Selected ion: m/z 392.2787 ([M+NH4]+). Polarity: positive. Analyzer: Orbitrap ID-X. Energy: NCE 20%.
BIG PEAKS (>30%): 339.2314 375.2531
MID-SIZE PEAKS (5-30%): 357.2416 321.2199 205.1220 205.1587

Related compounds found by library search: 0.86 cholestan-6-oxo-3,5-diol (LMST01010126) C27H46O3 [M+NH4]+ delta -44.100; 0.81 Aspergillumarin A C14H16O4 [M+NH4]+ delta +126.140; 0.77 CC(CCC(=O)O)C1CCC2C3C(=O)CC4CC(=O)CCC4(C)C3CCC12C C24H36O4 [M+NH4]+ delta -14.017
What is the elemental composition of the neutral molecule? C23H34O4
Determine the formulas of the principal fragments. 375.2531 C23H35O4+; 357.2416 C23H33O3+; 339.2314 C23H31O2+
Annotated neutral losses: H3N (ammonia from the adduct) to 375.2531
Class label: Steroids and steroid derivatives / Steroid lactones
Biosynthetic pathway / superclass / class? Terpenoids > Steroids > Cardenolides
Translate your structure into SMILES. CC12CCC(O)CC1CCC1C2CCC2(C)C(C3=CC(=O)OC3)CCC12O
Best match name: Uzarigenin
In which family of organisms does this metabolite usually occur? Apocynaceae
